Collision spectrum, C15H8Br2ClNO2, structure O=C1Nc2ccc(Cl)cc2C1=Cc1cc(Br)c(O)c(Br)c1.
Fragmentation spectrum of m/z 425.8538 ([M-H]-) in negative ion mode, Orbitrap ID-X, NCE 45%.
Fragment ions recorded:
strong (>30%): 78.9184 [Br-]
medium (5-30%): 345.9260 [C15H6BrClNO2-] 346.9333 [C15H7BrClNO2-] 425.8522 [C15H7Br2ClNO2-]
